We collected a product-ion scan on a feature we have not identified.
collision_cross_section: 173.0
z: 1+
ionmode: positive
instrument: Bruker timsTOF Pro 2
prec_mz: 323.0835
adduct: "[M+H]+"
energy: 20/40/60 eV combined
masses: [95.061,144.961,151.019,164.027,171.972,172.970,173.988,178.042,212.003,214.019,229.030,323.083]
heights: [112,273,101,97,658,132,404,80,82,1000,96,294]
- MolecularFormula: C15H16Cl2N4
- Structure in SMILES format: Clc1ccc(N2CCC(NCc3cncnc3)C2)c(Cl)c1
